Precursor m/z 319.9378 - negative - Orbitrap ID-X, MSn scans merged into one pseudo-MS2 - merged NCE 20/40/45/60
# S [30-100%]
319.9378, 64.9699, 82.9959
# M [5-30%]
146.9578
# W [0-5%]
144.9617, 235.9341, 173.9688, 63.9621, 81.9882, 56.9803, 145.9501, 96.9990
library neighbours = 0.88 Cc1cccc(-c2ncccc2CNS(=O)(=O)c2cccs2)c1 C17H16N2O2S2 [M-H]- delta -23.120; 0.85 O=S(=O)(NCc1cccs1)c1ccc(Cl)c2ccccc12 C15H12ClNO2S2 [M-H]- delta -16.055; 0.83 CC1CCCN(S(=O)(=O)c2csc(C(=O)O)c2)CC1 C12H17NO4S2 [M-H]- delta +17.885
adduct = [M-H]-
neutral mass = 320.9452
candidate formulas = C11H9Cl2NO2S2 (-0.3 ppm), C7H6Cl2FNO8 (-1.2 ppm), C10H5Cl2NO7 (+2.4 ppm), C9H5ClNO8P (+2.9 ppm), C7H7ClF2NO5PS (+3.6 ppm); 21 CHNOPSFCl formulas within 5 ppm
formula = C11H9Cl2NO2S2
precursor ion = C11H8Cl2NO2S2-
smiles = O=S(=O)(NCc1ccc(Cl)cc1Cl)c1cccs1
